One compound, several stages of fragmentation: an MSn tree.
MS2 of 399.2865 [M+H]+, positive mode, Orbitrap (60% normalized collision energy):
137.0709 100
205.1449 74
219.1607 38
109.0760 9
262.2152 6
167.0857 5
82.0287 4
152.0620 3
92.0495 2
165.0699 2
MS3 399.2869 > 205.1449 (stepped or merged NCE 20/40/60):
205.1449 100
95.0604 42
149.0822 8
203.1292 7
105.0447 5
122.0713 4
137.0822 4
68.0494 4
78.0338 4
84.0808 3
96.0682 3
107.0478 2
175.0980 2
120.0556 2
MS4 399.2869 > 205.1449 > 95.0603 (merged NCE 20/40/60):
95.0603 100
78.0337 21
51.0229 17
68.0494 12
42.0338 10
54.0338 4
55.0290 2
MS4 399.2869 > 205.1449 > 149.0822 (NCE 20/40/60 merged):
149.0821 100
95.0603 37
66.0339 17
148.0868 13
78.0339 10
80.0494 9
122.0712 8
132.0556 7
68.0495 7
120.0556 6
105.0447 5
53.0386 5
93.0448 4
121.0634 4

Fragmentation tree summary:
C22H35N6O+ -(C11H18N2O)-> C11H17N4+ -(C6H10N2)-> C5H7N2+
C22H35N6O+ -(C11H18N2O)-> C11H17N4+ -(C4H8)-> C7H9N4+
Formula: C22H34N6O
Smiles: CCc1nn(C)cc1C(=O)N(Cc1cc(C)nc(N2CCCCC2)n1)CC(C)C
